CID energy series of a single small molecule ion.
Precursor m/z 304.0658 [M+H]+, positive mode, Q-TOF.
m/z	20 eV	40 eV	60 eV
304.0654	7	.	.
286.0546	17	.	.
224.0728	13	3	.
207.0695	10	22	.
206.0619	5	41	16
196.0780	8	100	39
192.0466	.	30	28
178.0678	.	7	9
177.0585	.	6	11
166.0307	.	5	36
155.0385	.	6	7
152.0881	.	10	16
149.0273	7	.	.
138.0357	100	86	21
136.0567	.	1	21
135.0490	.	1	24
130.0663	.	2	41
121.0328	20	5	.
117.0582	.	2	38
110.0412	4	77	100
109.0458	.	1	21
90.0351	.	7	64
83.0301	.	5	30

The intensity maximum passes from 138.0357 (C7H5FNO+) at low energy to 110.0412 (C6H5FN+) at high energy.
FORMULA	C12H14FNO5S
SMILES	c1(F)ccc(C(=O)O)cc1NC(=O)C(C)(C)S(C)(=O)=O
